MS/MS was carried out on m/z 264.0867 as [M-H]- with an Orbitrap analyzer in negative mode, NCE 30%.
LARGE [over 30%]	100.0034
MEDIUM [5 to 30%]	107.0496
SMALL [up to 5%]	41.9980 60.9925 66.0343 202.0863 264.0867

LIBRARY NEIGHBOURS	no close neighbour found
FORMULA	C13H15NO5
DIAGNOSTIC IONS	41.9980 = cyanate
SMILES	O=C(O)C1C(O)CCN1C(=O)OCc1ccccc1
